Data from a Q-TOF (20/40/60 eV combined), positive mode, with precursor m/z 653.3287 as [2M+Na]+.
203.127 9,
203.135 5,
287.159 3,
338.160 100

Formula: C16H21N5O2
Precursor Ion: C32H42N10NaO4+
Smiles: CCN1CCN(C(=O)c2ccc(C)[nH]c2=O)CC1c1ncc[nH]1
